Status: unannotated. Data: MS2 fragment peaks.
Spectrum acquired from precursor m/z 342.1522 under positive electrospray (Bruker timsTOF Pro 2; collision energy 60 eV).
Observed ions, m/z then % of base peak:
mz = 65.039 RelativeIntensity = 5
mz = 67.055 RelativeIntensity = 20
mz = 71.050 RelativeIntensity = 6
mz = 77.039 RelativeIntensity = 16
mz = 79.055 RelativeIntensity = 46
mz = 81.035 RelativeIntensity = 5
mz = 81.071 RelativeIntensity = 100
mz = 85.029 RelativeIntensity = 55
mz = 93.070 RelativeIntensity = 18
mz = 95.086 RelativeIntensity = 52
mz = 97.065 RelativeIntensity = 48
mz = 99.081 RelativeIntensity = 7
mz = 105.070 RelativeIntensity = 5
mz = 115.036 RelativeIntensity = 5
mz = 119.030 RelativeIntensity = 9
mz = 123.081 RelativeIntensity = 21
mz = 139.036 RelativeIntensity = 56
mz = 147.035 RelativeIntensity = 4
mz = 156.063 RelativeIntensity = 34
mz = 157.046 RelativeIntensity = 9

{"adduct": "[M+H]+", "formula": "C17H21F2NO4", "smiles": "CC(NC(=O)CCC1CCCCO1)(C(=O)O)c1cc(F)ccc1F"}
